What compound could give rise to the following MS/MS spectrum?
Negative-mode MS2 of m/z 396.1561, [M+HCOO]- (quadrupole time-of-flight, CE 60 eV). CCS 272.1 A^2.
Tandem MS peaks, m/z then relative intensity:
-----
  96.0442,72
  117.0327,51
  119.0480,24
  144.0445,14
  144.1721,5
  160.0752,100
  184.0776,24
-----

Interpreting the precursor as [M+HCOO]- gives M = 396.1561 - 44.9982, i.e. 351.1579 Da.
formula_candidates=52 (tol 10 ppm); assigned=C20H21N3O3; error=-1.1 ppm; rdbe=12
Taking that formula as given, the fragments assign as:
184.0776 C12H10NO-, loss of C9H12N2O4
160.0752 C10H10NO-, loss of C11H12N2O4
144.0445 C9H6NO-, loss of C12H16N2O4
117.0327 C8H5O-, loss of C13H17N3O4
Formula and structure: C20H21N3O3; CC(NC(=O)CC(NC(N)=O)c1ccccc1)c1cc2ccccc2o1
